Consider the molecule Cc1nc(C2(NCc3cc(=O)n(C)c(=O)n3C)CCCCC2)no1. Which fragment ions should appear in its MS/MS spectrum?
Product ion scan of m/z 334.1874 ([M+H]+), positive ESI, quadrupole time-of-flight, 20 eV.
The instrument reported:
81.0702 4 C6H9+
123.0926 36 C7H11N2+
125.0718 4 C6H9N2O+
165.1032 15 C9H13N2O+
169.0860 2
170.0932 75 C7H12N3O2+
233.1310 2
250.1555 100 C13H20N3O2+
334.1882 7 C16H24N5O3+
